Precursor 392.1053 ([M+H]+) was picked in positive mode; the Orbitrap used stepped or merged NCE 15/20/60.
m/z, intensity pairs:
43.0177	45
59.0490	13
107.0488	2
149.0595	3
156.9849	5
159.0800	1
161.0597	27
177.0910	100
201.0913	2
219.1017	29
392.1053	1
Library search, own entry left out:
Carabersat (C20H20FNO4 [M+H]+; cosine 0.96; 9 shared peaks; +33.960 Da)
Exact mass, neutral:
391.0987
Which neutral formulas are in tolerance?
C20H19ClFNO4 (-1.6 ppm), C19H11F2N7O (-3.3 ppm), C19H16F3N3OS (+3.6 ppm), C15H22ClF4NO2S (-4.0 ppm); 80 CHNOPSFCl formulas within 5 ppm
Suggest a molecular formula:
C20H19ClFNO4
What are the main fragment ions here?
219.1017 C13H15O3+; 177.0910 C11H13O2+; 43.0177 C2H3O+
List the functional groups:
amide; ketone; alcohol; benzene ring; aryl fluoride; aryl chloride
Propose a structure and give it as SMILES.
CC(=O)c1ccc2c(c1)C(NC(=O)c1ccc(F)c(Cl)c1)C(O)C(C)(C)O2
Which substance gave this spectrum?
Tonabersat
